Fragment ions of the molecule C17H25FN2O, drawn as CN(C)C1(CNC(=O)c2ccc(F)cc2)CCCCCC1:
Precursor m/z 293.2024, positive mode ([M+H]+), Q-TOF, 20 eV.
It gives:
# 0-5%
109.1020 [C8H13+]
# 5-30%
123.0248 [C7H4FO+]; 140.0514 [C7H7FNO+]; 152.0512 [C8H7FNO+]
# 30-100%
248.1451 [C15H19FNO+]; 293.2032 [C17H26FN2O+]
CCS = 170.2
